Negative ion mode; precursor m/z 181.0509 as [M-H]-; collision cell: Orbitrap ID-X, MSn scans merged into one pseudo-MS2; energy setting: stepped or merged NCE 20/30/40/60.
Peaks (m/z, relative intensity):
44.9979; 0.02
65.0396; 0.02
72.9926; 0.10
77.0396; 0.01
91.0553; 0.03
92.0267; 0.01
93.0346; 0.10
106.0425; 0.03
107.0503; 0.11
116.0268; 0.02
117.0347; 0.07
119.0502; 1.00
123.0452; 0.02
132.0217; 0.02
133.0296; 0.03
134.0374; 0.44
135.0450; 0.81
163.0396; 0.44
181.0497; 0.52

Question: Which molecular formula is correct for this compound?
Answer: C9H10O4
Question: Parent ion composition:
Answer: C9H9O4-
Question: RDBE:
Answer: 5
Question: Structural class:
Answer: Phenylpropanoic acids
Question: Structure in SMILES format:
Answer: c1cc(O)ccc1CC(O)C(=O)O
Question: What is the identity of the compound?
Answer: (+-)-3-(4-Hydroxyphenyl)lactic acid
